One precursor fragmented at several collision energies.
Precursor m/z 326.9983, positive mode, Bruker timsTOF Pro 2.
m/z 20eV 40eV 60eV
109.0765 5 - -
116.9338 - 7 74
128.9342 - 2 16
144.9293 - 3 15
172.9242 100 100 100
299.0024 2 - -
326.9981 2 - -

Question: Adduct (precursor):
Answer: [M+H]+
Question: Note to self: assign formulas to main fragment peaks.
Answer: 172.9242 C5H2BrO2+; 144.9293 C4H2BrO+; 128.9342 C4H2Br+; 116.9338 C3H2Br+
Question: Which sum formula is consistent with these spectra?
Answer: C12H11BrN2O4
Question: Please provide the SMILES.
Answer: O=C1NC(=O)CC1N(C(=O)c1occc1Br)C1CC1
Question: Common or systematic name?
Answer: 3-bromo-N-cyclopropyl-N-(2,5-dioxopyrrolidin-3-yl)furan-2-carboxamide
